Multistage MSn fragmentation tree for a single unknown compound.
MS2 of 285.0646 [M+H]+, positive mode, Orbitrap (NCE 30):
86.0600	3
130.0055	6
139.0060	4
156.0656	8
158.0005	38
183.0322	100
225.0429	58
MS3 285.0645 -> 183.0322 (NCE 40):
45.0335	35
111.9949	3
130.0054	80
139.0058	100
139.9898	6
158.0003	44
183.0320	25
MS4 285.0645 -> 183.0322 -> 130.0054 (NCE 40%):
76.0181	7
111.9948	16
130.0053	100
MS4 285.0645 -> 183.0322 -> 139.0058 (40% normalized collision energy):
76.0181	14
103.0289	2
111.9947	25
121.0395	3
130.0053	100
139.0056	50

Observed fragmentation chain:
C12H14ClN2O4+ -(C4H6O3)-> C8H8ClN2O+ -(C3H3N)-> C5H5ClNO+
C12H14ClN2O4+ -(C4H6O3)-> C8H8ClN2O+ -(C2H4O)-> C6H4ClN2+
- What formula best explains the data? C12H13ClN2O4
- Best-matching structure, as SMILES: O=C(O)CC1COCCN1C(=O)c1ccc(Cl)cn1
